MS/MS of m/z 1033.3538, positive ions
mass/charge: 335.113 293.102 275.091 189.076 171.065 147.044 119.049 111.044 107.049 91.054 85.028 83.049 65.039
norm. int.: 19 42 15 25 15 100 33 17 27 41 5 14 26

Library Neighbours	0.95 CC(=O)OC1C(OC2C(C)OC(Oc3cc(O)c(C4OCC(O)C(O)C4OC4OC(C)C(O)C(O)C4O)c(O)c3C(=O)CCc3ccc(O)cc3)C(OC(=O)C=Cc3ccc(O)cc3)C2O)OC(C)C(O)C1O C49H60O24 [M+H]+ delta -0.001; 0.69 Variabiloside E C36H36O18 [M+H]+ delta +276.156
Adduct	[M+H]+
Formula	C49H60O24
Fragments	147.044 C9H7O2+, 119.049 C8H7O+, 107.049 C7H7O+, 91.054 C7H7+, 65.039 C5H5+
Diagnostic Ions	147.044 = coumaroyl acylium, 107.049 = hydroxybenzyl, 91.054 = benzyl/tropylium
Smiles	c1cc(CCC(=O)c2c(OC3OC(CO)C(O)C3O)cc(O)c(C3OC(C)C(OC4OC(C)C(OC5OC(C)C(OC(C)=O)C(O)C5O)C(OC(=O)C=Cc5ccc(O)cc5)C4O)C(O)C3O)c2O)ccc1O
Instrument	Orbitrap ID-X, MSn scans merged into one pseudo-MS2
Collision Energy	merged NCE 15/20/40/60
